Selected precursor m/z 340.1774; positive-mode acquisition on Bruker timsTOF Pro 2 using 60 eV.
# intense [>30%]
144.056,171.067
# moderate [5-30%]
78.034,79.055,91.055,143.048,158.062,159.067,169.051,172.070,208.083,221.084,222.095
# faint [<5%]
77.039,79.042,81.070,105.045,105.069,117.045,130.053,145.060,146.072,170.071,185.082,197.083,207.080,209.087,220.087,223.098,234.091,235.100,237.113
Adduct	[M+H]+
Formula	C18H21N5O2
Groups	amide, nitrile, pyridine, piperidine, imidazole
Name	(2R,3S)-2-(1-{3-cyanoimidazo[1,2-a]pyridin-2-yl}piperidin-4-yl)oxolane-3-carboxamide
Smiles	N#Cc1c(N2CCC(C3OCCC3C(N)=O)CC2)nc2ccccn12
